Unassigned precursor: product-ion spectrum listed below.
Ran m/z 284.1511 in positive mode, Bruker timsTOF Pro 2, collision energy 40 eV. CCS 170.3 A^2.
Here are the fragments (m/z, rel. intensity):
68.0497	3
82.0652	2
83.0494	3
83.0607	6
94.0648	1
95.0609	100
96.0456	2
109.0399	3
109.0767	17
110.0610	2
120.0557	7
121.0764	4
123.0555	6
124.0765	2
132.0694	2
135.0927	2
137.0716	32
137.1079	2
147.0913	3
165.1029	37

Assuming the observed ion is [M+H]+, M is 284.1511 - 1.0073 = 283.1438 Da.
We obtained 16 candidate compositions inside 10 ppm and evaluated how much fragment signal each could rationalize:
C15H17N5O +1.8 ppm, 100%
C12H18FN5O2 -2.2 ppm, 100%
C13H22N3O2P -4.0 ppm, 100%
C14H22ClN3O -4.6 ppm, 100%
C10H17F4N5 +6.4 ppm, 59%
Coverage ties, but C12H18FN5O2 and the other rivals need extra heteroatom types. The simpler C15H17N5O is right (+1.8 ppm; RDBE 10).
Main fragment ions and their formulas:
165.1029 C9H13N2O+, loss of C6H5N3
137.0716 C7H9N2O+, loss of C8H9N3
123.0555 C6H7N2O+, loss of C9H11N3
121.0764 C7H9N2+, loss of C8H9N3O
120.0557 C6H6N3+, loss of C9H12N2O
109.0767 C6H9N2+, loss of C9H9N3O
109.0399 C5H5N2O+, loss of C10H13N3
95.0609 C5H7N2+, loss of C10H11N3O
83.0607 C4H7N2+, loss of C11H11N3O
Possible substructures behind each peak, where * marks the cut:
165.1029 *C1CCCOC1c1cnn(C)c1
137.0716 *CCOC(*)c1cnn(C)c1
123.0555 *COC(*)c1cnn(C)c1
120.0557 *Nc1ccc(C#N)cn1
Top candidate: 6-{[(2R,3S)-2-(1-methyl-1H-pyrazol-4-yl)oxan-3-yl]amino}pyridine-3-carbonitrile, C15H17N5O, SMILES Cn1cc(C2OCCCC2Nc2ccc(C#N)cn2)cn1
